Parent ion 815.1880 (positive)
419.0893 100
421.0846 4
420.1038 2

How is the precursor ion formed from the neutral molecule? [2M+Na]+
Anyone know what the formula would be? C20H17ClN4O3
Which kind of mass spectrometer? Bruker timsTOF Pro 2
Collision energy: 40 eV
Collision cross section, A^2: 270.2
